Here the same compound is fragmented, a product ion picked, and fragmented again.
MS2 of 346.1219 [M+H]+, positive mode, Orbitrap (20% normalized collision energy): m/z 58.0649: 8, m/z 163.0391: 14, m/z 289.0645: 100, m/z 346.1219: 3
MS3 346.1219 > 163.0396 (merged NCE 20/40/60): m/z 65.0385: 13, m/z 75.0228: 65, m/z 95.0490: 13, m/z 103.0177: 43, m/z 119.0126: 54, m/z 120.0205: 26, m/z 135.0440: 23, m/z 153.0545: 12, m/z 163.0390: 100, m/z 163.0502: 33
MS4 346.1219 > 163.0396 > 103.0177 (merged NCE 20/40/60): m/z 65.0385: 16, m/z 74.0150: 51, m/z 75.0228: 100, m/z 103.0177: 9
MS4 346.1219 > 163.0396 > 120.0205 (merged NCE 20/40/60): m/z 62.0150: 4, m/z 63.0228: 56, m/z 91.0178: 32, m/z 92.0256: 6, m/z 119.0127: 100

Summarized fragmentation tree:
C17H20N3O3S+ -(C8H13N3S)-> C9H7O3+ -(C2H4O2)-> C7H3O+
C17H20N3O3S+ -(C8H13N3S)-> C9H7O3+ -(C2H3O)-> C7H4O2+
Formula: C17H19N3O3S
Smiles: COC(=O)c1ccc(C(=O)Nc2nc3c(s2)CN(CC)CC3)cc1
Name: METHYL 4-({5-ETHYL-4H,5H,6H,7H-[1,3]THIAZOLO[5,4-C]PYRIDIN-2-YL}CARBAMOYL)BENZOATE
